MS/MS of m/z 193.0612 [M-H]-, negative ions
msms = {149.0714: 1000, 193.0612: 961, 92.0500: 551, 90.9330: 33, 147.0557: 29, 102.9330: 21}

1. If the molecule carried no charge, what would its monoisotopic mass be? 194.0691
2. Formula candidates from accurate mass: C7H12F2N2S (-2.3 ppm), C9H10N2O3 (-3.4 ppm)
3. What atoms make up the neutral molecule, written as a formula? C9H10N2O3
4. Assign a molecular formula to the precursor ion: C9H9N2O3-
5. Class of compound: Benzoic acids and derivatives
6. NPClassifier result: Amino acids and Peptides > Small peptides
7. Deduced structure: Nc1ccc(C(=O)NCC(=O)O)cc1
8. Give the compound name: 4-Aminohippuric acid
9. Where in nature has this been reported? Daphnia magna
10. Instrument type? Orbitrap ID-X
11. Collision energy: merged NCE 20/30/60
